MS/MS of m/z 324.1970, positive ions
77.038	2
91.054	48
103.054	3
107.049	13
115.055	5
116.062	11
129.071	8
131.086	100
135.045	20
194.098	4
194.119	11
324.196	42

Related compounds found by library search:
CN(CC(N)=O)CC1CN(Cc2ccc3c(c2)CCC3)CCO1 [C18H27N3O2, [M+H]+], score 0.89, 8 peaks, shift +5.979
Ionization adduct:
[M+H]+
Candidate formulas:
C16H28F3NS (+0.8 ppm), C12H27FN5O2P (+3.4 ppm), C21H25NO2 (+3.7 ppm), C16H23F2N5 (-7.5 ppm), C14H22FN7O (+8.5 ppm); 20 CHNOPSFCl formulas within 10 ppm
Provide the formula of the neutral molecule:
C21H25NO2
Do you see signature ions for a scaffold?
91.054 = benzyl/tropylium, 77.038 = phenyl
What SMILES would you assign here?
CCCN(Cc1ccc(C(=O)O)cc1)C1CCc2ccccc2C1
MS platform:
Bruker timsTOF Pro 2
Which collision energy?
20/40/60 eV combined
CCS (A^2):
180.9
